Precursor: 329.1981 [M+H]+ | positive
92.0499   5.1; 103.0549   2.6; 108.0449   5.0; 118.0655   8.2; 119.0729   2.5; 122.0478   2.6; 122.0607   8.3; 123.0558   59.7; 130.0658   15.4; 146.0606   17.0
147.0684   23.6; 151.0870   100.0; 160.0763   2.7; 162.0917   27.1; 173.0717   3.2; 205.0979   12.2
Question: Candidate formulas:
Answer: C11H24N10S (+0.6 ppm), C18H24N4O2 (+2.7 ppm), C13H25ClN8 (+5.3 ppm), C13H24F4N4O (+6.7 ppm), C15H28N4O2S (-7.5 ppm); 29 CHNOPSFCl formulas within 10 ppm
Question: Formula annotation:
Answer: C18H24N4O2
Question: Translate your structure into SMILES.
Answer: CCn1nc(C)c(C(=O)N2CCC(c3cccnc3OC)C2)c1C
Question: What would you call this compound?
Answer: 3-[1-(1-ethyl-3,5-dimethyl-1H-pyrazole-4-carbonyl)pyrrolidin-3-yl]-2-methoxypyridine
Question: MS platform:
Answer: Bruker timsTOF Pro 2
Question: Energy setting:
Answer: 40 eV
Question: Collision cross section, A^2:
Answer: 181.5
